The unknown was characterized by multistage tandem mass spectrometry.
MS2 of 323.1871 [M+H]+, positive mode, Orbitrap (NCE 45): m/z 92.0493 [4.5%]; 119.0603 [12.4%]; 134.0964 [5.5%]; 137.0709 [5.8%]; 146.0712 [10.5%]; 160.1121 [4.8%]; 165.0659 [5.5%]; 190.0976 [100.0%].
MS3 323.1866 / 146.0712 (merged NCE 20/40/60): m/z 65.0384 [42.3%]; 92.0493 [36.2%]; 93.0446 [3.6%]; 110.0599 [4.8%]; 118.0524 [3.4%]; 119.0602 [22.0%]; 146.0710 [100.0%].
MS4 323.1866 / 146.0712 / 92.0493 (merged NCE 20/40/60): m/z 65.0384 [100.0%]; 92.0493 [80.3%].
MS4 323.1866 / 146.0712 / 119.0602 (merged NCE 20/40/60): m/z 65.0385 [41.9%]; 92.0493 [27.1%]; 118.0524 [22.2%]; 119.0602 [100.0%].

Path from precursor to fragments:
C19H23N4O+, minus C11H15NO gives C8H8N3+, minus C2H2N2 gives C6H6N+
C19H23N4O+, minus C11H15NO gives C8H8N3+, minus CHN gives C7H7N2+
Predicted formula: C19H22N4O. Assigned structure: O=C(NCCN1CCc2ccccc2C1)c1cc(C2CC2)ncn1.
